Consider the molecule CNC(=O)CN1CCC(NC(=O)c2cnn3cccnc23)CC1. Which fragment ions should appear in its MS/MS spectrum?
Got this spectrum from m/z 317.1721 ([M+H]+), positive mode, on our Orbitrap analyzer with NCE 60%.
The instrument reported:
(44.0493) 7
(55.0540) 4
(84.0805) 4
(96.0805) 20
(101.0706) 3
(109.0394) 3
(145.0508) 5
(146.0347) 100
(164.0455) 24
